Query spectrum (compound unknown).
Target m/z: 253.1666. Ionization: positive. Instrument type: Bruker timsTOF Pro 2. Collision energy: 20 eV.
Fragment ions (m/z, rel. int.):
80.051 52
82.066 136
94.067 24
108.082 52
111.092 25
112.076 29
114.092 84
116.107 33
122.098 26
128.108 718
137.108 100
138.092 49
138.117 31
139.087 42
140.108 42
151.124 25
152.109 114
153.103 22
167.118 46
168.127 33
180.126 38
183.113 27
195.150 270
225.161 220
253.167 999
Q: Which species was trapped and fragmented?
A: [M+H]+
Q: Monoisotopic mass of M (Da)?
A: 252.1586
Q: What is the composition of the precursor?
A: C12H21N4O2+
Q: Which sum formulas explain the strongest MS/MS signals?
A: 128.108 C7H14NO+, 114.092 C6H12NO+, 108.082 C7H10N+, 82.066 C5H8N+, 80.051 C5H6N+
Q: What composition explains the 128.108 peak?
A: C7H14NO+
Q: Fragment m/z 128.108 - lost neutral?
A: C5H7N3O
Q: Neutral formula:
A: C12H20N4O2
Q: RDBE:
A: 5
Q: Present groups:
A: tertiary amine; morpholine
Q: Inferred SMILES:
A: C1OCC1n1cc(CN2CC(C)OC(C)C2)nn1
Q: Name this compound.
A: (2R,6S)-2,6-dimethyl-4-{[1-(oxetan-3-yl)-1H-1,2,3-triazol-4-yl]methyl}morpholine
